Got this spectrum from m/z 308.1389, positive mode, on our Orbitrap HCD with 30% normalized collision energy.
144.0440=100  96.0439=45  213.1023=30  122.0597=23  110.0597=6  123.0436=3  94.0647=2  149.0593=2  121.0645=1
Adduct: [M+H]+
Formula: C18H17N3O2
Precursor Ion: C18H18N3O2+
Smiles: O=C(c1cc2ccccn2c1)N1CCC(Oc2ccncc2)C1
